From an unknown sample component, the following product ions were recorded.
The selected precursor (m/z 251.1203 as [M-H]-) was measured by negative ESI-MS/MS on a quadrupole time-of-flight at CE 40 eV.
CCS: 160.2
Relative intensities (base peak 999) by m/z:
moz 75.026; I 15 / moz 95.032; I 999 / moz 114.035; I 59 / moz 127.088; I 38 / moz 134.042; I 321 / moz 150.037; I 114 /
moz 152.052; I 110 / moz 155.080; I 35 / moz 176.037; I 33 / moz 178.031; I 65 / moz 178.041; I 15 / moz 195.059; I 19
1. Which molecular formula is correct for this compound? C13H17FN2O2
2. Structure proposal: CC(C)(C)NC(=O)CNC(=O)c1ccc(F)cc1
